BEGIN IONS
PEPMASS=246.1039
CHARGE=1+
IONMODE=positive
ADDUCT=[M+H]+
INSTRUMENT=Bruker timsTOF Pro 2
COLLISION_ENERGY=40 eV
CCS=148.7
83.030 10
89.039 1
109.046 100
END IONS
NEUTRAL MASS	245.0964
FORMULA	C13H12FN3O
DIAGNOSTIC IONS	109.046 = fluorobenzyl
SMILES	CN(Cc1ccccc1F)C(=O)c1cnccn1
